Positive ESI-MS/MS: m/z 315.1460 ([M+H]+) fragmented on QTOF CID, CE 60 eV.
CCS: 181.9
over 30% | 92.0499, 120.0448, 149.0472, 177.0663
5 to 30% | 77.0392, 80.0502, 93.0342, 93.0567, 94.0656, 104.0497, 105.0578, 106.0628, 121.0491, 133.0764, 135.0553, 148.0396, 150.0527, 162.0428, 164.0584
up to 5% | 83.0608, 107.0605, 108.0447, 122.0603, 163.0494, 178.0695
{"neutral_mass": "314.1379", "formula": "C16H18N4O3", "fragments": "177.0663 C9H9N2O2+; 148.0396 C8H6NO2+; 120.0448 C7H6NO+; 105.0578 C7H7N+; 92.0499 C6H6N+", "smiles": "Cn1c(=O)oc2ccc(NCc3nc(C4CCCC4)no3)cc21"}
